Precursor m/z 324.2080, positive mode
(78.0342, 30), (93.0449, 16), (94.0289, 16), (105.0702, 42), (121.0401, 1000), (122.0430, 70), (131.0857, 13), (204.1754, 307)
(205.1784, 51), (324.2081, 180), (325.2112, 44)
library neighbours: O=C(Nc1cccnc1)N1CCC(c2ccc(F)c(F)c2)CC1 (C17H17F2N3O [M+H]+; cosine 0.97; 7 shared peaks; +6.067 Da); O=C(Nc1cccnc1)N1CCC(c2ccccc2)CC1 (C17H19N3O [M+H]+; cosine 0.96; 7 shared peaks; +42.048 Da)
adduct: [M+H]+
candidate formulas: C20H25N3O (+3.0 ppm), C14H27F2N3O3 (-4.1 ppm), C15H31FNO3P (-5.7 ppm), C15H25F4N3 (+7.0 ppm), C13H22FN9 (+7.7 ppm); 15 CHNOPSFCl formulas within 10 ppm
formula: C20H25N3O
smiles: Cc1ccc(CCC2CCN(C(=O)Nc3cccnc3)CC2)cc1
instrument: Bruker timsTOF Pro 2
collision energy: stepped 20/40/60 eV
ccs: 194.7
